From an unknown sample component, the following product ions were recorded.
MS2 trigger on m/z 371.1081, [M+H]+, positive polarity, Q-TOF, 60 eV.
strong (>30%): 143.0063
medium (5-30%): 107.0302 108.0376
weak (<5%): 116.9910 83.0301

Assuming [M+H]+, subtracting the adduct gives 371.1081 - 1.0073 = 370.1008 Da for the neutral.
Elemental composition C19H16ClFN4O (+3.1 ppm, RDBE 13), picked from 137 formulas within 10 ppm.
Given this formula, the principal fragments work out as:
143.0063 C7H5ClF+, loss of C12H12N4O
108.0376 C7H5F+, loss of C12H12ClN4O
107.0302 C7H4F+, loss of C12H13ClN4O
Annotation: CCCc1nc2c3ccccc3n(Cc3ccc(F)cc3Cl)c(=O)n2n1, C19H16ClFN4O
